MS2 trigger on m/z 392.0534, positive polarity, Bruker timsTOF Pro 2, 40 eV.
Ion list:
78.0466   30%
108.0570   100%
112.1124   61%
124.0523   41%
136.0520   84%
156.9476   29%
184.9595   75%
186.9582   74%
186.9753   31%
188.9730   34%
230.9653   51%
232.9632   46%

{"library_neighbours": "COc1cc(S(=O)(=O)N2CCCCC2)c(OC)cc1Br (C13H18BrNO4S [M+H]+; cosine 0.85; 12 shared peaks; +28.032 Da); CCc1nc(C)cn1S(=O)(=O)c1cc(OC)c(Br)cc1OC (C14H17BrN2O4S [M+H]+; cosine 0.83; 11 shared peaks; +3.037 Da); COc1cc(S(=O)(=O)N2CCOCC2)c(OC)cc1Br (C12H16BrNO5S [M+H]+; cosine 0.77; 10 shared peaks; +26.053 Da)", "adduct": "[M+H]+", "formula": "C15H22BrNO4S", "fragments": "186.9753 C7H8BrO+, 184.9595 C7H6BrO+, 136.0520 C8H8O2+, 112.1124 C7H14N+, 108.0570 C7H8O+", "name": "1-(5-bromo-2,4-dimethoxybenzenesulfonyl)-3,4-dimethylpiperidine", "smiles": "COc1cc(OC)c(S(=O)(=O)N2CCC(C)C(C)C2)cc1Br"}
